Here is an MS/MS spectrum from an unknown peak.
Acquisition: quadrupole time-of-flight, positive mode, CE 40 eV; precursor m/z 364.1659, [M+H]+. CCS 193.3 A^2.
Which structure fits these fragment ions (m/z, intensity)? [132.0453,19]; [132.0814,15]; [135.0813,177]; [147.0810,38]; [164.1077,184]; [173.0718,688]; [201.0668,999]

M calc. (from [M+H]+): 364.1659 - 1.0073 = 363.1586 Da
Mass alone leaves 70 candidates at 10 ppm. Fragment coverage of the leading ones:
C21H21N3O3 +0.9 ppm, 100%
C14H21N9OS -1.0 ppm, 100%
C11H19F2N9O3 +2.0 ppm, 100%
C18H22FN3O4 -2.2 ppm, 100%
Fragment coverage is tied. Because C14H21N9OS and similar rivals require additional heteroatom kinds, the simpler C21H21N3O3 is chosen (+0.9 ppm; RDBE 13).
Assigned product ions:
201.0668 C11H9N2O2+, loss of C10H13NO
173.0718 C10H9N2O+, loss of C11H13NO2
164.1077 C10H14NO+, loss of C11H8N2O2
147.0810 C10H11O+, loss of C11H11N3O2
135.0813 C9H11O+, loss of C12H11N3O2
Observed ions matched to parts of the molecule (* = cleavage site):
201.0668 *C(=O)CCc1nc2ccccc2c(=O)[nH]1
173.0718 *CCc1nc2ccccc2c(=O)[nH]1
164.1077 *N1CCc2ccc(OC)cc2C1
147.0810 *CCc1ccc(OC)cc1C*
The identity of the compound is COc1ccc2c(c1)CN(C(=O)CCc1nc3ccccc3c(=O)[nH]1)CC2, formula C21H21N3O3.
